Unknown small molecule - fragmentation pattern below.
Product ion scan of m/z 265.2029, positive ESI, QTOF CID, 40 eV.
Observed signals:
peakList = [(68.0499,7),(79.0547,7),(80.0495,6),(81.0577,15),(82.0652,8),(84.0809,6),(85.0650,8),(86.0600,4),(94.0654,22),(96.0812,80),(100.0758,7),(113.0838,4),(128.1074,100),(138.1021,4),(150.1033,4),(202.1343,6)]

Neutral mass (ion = [M+H]+): 265.2029 - 1.0073 = 264.1956 Da.
Formula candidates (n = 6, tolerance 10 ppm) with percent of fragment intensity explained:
C11H25FN4O2 -2.0 ppm, 52%
C14H24N4O +2.3 ppm, 98%
C12H29N2O2P -3.9 ppm, 54%
C7H21FN10 +8.2 ppm, 87%
Assigned: C14H24N4O; ppm error +2.3; rings + double bonds 5.
Candidate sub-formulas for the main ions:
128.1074 C7H14NO+, loss of C7H11N3
96.0812 C6H10N+, loss of C8H15N3O
94.0654 C6H8N+, loss of C8H17N3O
82.0652 C5H8N+, loss of C9H17N3O
81.0577 C5H7N+, loss of C9H18N3O
Pretty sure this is COC1CC(CN(C)c2ncc(C)c(C)n2)N(C)C1 - formula checks out as C14H24N4O.
